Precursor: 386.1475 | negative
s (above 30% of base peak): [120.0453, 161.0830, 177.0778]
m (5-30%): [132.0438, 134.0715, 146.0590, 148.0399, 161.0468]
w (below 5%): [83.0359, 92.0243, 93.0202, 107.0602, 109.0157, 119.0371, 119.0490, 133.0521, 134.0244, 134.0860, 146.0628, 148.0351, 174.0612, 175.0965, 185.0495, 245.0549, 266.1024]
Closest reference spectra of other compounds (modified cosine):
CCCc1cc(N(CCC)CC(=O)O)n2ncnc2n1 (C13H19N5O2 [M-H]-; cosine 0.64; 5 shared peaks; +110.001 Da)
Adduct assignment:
[M+HCOO]-
What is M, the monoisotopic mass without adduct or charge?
341.1488
Suggest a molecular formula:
C17H19N5O3
Main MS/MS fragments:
177.0778 C8H9N4O-; 161.0830 C8H9N4-; 161.0468 C7H5N4O-; 132.0438 C8H6NO-; 120.0453 C7H6NO-
Deduced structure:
C(C)Cc1cc(Oc2ccc(OCC(=O)NC)cc2)n2ncnc2n1
Instrument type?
Bruker timsTOF Pro 2
Collision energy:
60 eV
CCS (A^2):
200.2
